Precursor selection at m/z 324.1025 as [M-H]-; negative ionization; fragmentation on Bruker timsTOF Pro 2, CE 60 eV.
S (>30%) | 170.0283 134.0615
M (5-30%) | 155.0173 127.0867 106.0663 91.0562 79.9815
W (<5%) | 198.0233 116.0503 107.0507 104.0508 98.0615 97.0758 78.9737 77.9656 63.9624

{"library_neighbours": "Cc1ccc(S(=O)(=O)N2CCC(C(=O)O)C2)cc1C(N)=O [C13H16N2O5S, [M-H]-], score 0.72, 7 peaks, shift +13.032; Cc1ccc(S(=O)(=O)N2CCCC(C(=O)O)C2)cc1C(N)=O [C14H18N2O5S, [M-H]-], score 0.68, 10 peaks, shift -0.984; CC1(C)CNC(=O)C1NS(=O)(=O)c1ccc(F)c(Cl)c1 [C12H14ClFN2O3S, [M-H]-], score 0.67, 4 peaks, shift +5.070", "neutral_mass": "325.1096", "candidate_formulas": "C14H19N3O4S (+0.5 ppm), C9H14F3N7O3 (-3.8 ppm), C19H16FNO3 (-5.1 ppm), C13H22F2NO2PS (+6.4 ppm), C11H20ClF4NO3 (+9.2 ppm); 58 CHNOPSFCl formulas within 10 ppm", "formula": "C14H19N3O4S", "fragments": "170.0283 C7H8NO2S-, 134.0615 C8H8NO-, 127.0867 C6H11N2O-, 106.0663 C7H8N-, 79.9815 H2NO2S-", "rdbe": "7", "smiles": "Cc1ccc(S(=O)(=O)NC2CCCCNC2=O)cc1C(N)=O"}
